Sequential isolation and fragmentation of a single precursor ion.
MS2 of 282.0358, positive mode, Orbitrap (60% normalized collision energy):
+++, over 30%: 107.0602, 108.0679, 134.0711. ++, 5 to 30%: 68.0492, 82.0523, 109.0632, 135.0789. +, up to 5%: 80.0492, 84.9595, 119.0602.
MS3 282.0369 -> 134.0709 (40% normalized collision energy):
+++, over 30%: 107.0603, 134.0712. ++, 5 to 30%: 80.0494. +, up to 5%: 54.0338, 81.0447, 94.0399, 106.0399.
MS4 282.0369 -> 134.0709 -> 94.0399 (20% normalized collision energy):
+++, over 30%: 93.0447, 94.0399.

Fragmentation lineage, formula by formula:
C11H12N3O2S2+ -(C4H4O2S2)-> C7H8N3+ -(C3H4)-> C4H4N3+
ADDUCT: [M+H]+
FORMULA: C11H11N3O2S2
SMILES: O=S(=O)(Nc1cnc(C2CC2)nc1)c1ccsc1
